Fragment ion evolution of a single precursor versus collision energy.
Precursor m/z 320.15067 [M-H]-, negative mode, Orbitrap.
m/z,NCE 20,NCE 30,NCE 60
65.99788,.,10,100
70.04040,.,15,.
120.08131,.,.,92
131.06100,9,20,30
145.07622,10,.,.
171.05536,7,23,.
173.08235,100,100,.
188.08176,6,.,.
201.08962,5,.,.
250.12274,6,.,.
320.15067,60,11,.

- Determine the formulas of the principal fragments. 173.08235 C9H9N4-; 171.05536 C10H7N2O-; 120.08131 C8H10N-
- What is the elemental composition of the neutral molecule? C18H19N5O
- Elucidated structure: Cc1ccc(NC(=O)c2nnn(Cc3ccccc3)c2N)cc1C
